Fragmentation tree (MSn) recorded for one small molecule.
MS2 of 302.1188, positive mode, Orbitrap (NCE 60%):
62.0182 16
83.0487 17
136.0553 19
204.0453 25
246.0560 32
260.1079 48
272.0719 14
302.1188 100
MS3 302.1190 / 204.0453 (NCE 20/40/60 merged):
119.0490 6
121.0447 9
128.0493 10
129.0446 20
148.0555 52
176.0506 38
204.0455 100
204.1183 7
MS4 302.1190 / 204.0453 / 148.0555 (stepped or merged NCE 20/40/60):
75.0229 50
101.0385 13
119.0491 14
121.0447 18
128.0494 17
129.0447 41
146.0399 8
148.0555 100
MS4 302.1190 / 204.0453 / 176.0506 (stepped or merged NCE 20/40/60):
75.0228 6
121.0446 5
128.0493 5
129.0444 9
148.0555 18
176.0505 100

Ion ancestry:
C17H17FNO3+, minus C6H10O gives C11H7FNO2+, minus C2O2 gives C9H7FN+
C17H17FNO3+, minus C6H10O gives C11H7FNO2+, minus CO gives C10H7FNO+
{"adduct": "[M+H]+", "formula": "C17H16FNO3", "smiles": "CC1(C)CC(=O)c2c(O)cc(=O)n(-c3ccc(F)cc3)c2C1"}
